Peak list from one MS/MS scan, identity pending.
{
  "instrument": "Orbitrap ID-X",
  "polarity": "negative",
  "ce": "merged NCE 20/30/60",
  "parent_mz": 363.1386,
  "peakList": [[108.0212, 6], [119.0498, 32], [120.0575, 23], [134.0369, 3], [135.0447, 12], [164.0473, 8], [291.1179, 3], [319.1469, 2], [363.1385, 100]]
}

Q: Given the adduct [M-H]-, what is the neutral mass? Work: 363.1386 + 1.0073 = 364.1459 Da.
Entry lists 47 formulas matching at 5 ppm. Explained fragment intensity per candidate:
C18H24N2O4S +0.5 ppm, 96%
C15H25FN2O5S -2.6 ppm, 97%
C13H19F3N6O3 -3.3 ppm, 97%
C16H29O5PS -4.0 ppm, 97%
C23H21FO3 -4.4 ppm, 97%
Tie-break: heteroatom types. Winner C23H21FO3 (-4.4 ppm, RDBE 13); runner-up C13H19F3N6O3 needs more element kinds.
Subformula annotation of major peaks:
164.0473 C9H8O3-, loss of C14H12F
135.0447 C8H7O2-, loss of C15H13FO
120.0575 C8H8O-, loss of C15H12FO2
119.0498 C8H7O-, loss of C15H13FO2
Here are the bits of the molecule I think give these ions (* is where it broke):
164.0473 *Oc1ccc(CCC(=O)O)cc1
Pretty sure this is O(Cc1cc(F)ccc1-c1ccc(C)cc1)c1ccc(CCC(=O)O)cc1 - formula checks out as C23H21FO3.
Assign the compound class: Biphenyls and derivatives
